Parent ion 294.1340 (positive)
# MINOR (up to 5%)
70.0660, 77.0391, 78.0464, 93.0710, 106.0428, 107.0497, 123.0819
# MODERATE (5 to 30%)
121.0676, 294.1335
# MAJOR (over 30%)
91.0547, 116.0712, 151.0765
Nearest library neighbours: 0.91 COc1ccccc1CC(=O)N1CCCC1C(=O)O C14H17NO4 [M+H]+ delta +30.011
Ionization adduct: [M+H]+
So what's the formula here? C15H19NO5
Can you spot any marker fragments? 91.0547 = benzyl/tropylium, 77.0391 = phenyl
Compound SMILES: COc1cccc(OC)c1CC(=O)N1CCCC1C(=O)O
MS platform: Bruker timsTOF Pro 2
Collision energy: stepped 20/40/60 eV
CCS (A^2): 162.7
